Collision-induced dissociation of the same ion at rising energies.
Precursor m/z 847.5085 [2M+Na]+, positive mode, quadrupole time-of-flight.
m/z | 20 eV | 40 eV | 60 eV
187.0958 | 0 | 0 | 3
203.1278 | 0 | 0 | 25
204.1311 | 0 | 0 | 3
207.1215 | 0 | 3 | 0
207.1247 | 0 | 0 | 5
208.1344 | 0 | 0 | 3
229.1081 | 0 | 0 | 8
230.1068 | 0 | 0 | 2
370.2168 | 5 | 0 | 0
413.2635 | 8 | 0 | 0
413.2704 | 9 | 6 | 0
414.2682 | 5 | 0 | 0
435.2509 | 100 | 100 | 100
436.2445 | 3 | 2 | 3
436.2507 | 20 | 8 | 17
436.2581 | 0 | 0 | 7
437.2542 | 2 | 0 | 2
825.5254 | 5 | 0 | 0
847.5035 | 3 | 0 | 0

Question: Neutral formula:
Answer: C22H32N6O2
Question: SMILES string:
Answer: CCN(CC)C(=O)C(NC(=O)NCCc1nnc2n1CCCCC2)c1ccccc1
